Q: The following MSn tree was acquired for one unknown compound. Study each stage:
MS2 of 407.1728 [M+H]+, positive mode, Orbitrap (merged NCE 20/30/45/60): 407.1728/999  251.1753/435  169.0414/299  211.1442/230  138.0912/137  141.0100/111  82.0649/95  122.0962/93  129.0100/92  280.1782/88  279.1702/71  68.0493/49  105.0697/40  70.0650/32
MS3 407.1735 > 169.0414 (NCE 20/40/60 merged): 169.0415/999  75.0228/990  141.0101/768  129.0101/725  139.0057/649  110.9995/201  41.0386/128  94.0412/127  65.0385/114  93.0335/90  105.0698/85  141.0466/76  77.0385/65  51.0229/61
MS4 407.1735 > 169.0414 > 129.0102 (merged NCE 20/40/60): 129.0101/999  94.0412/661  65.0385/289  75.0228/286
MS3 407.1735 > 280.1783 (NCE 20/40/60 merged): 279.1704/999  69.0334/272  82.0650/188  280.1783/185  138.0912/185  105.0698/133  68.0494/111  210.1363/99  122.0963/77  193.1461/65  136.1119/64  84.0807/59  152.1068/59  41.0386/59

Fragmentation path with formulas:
C21H28ClN2O4+ -(C12H18N2O3)-> C9H10ClO+ -(C3H4)-> C6H6ClO+
C21H28ClN2O4+ -(C6H4ClO)-> C15H24N2O3+
Formula	C21H27ClN2O4
Smiles	C(=O)(N1C2CCC1CC1(C2)CN(C)C(=O)CO1)C(C)(C)Oc1ccc(Cl)cc1
